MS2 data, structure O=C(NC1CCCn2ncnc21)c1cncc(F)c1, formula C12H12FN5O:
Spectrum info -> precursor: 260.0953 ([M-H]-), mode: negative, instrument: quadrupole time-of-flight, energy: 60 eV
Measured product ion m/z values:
strong [above 30% of base peak]: 68.0262 [C2H2N3-] 76.0198 [C5H2N-] 96.0258 [C5H3FN-]
